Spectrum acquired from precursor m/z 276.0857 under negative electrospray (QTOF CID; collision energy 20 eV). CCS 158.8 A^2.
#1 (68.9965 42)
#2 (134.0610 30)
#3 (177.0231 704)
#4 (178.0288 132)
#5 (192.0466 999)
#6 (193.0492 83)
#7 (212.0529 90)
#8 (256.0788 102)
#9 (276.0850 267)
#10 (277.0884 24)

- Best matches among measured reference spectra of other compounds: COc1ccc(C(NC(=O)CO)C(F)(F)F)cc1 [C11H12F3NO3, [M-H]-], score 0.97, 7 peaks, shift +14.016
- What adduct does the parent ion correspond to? [M-H]-
- Which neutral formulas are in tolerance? C12H14F3NO3 (+1.4 ppm), C12H17F2NO2S (-6.6 ppm), C6H17ClFN5O4 (-8.4 ppm); 24 CHNOPSFCl formulas within 10 ppm
- From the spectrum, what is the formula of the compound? C12H14F3NO3
- PRECURSOR_FORMULA: C12H13F3NO3-
- Interpreted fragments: 256.0788 C12H12F2NO3-; 212.0529 C10H8F2NO2-; 192.0466 C10H7FNO2-; 134.0610 C8H8NO-; 68.9965 CF3-
- Neutral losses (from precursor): FH (hydrogen fluoride) to 256.0788
- In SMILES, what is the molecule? COc1ccc(C(NC(=O)C(C)O)C(F)(F)F)cc1
